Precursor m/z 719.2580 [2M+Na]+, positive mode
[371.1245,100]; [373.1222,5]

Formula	C17H21ClN4O2
Instrument	Bruker timsTOF Pro 2
Collision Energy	60 eV
Ccs	255.8
